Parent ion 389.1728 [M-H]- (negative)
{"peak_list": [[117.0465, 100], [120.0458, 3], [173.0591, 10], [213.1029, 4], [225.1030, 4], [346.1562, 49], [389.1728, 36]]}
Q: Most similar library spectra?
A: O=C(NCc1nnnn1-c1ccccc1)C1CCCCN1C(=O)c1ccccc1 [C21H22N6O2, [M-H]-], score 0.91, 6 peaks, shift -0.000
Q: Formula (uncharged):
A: C21H22N6O2
Q: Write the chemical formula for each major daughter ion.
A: 225.1030 C14H13N2O-; 213.1029 C13H13N2O-; 120.0458 C7H6NO-
Q: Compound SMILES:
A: CC1(C(=O)NCc2nnnn2-c2ccccc2)CCCN1C(=O)c1ccccc1
Q: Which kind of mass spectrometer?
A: Bruker timsTOF Pro 2
Q: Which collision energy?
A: stepped 20/40/60 eV
Q: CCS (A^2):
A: 189.8
